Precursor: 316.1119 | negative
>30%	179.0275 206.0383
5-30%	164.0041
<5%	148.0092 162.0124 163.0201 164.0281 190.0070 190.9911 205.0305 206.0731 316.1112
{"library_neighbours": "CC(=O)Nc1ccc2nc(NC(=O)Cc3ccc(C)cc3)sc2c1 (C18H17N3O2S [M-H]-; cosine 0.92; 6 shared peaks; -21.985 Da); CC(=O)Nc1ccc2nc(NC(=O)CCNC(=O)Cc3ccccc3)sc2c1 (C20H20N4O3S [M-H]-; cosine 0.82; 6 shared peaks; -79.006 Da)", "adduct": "[M-H]-", "formula": "C16H19N3O2S", "smiles": "CC(=O)Nc1ccc2nc(NC(=O)C3CCCCC3)sc2c1", "instrument": "Orbitrap ID-X", "collision_energy": "NCE 60"}
